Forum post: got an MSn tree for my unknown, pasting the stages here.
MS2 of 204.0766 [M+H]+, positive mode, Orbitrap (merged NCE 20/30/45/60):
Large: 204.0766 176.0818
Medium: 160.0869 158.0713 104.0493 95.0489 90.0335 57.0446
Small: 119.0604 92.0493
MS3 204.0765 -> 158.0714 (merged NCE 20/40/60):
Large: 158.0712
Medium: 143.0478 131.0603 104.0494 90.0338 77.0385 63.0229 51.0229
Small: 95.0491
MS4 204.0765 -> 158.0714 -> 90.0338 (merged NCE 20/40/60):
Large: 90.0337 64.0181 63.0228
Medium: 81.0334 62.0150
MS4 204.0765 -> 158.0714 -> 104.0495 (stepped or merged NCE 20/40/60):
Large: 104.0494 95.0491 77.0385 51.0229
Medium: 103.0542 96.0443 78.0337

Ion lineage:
C10H10N3O2+ -(CH2O2)-> C9H8N3+ -(C2H2N2)-> C7H6N+
MolecularFormula: C10H9N3O2. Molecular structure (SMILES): c1cc(C(=O)O)ccc1-c1ncn(C)n1. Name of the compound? 4-(1-methyl-1H-1,2,4-triazol-3-yl)benzoic acid.
